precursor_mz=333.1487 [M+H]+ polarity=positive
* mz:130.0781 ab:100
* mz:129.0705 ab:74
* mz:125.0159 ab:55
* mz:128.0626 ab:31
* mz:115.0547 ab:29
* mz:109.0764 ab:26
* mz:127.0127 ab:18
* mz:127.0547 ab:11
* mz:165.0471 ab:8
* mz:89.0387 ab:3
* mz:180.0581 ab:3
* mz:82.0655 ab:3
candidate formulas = C10H20F4N6S (+2.4 ppm), C14H24N2O5S (+2.5 ppm), C17H21ClN4O (+3.1 ppm), C12H26FO7P (+4.2 ppm), C12H21ClF4N4 (+7.0 ppm); 58 CHNOPSFCl formulas within 10 ppm
formula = C17H21ClN4O
fragments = 130.0781 C10H10+, 129.0705 C10H9+, 125.0159 C7H6Cl+
diagnostic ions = 125.0159 = chlorobenzyl
smiles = Cn1cc(CCNC(=O)N2CCCC2c2cccc(Cl)c2)cn1
name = 2-(3-chlorophenyl)-N-[2-(1-methyl-1H-pyrazol-4-yl)ethyl]pyrrolidine-1-carboxamide
instrument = Bruker timsTOF Pro 2
collision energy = 60 eV
ccs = 168.8
